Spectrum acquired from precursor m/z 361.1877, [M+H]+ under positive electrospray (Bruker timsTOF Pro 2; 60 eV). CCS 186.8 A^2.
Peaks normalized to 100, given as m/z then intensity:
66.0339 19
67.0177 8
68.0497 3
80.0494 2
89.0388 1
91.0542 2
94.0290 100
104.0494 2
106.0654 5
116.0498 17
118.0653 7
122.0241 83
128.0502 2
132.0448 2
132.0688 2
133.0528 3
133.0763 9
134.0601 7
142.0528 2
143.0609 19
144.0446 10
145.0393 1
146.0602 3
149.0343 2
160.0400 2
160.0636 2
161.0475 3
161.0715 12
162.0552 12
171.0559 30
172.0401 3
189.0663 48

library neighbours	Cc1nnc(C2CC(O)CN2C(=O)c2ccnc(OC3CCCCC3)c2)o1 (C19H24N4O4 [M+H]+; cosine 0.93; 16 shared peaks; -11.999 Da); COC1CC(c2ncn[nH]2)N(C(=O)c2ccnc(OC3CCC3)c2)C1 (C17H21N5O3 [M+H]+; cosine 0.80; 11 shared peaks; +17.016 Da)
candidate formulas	C18H24N4O4 (+1.9 ppm), C18H32O3S2 (+3.2 ppm), C11H29FN6O2S2 (+7.4 ppm), C11H29N4O7P (+8.4 ppm), C14H20N10O2 (+9.3 ppm); 58 CHNOPSFCl formulas within 10 ppm
formula	C18H24N4O4
smiles	CCC(C)Oc1cc(C(=O)N2CC(OC)CC2c2nnc(C)o2)ccn1
